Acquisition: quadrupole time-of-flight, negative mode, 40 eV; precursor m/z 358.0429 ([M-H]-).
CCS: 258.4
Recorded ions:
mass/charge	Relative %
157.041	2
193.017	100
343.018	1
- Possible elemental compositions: C17H14ClN3O2S (+1.8 ppm), C7H14F5N5O2S2 (-2.0 ppm), C15H10F5N3S (-3.9 ppm), C10H17NO11S (-5.7 ppm), C9H13Cl2F2N7O2 (+7.2 ppm); 131 CHNOPSFCl formulas within 10 ppm
- Write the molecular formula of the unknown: C17H14ClN3O2S
- What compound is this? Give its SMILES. COc1cccc(-c2nsc(NC(=O)c3ccc(C)cc3Cl)n2)c1
